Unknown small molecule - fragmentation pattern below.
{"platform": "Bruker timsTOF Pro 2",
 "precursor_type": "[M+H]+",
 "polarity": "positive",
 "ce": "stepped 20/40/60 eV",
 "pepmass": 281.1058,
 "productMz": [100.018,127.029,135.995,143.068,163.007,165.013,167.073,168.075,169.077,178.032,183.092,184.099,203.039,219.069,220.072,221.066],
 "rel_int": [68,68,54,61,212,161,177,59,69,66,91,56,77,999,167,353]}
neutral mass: 280.0979
precursor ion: C14H18ClN2O2+
fragments: 219.069 C12H12ClN2+, 167.073 C12H9N+, 163.007 C8H4ClN2+
formula: C14H17ClN2O2
smiles: N#Cc1cccc(Cl)c1N1CCCC(OCCO)C1
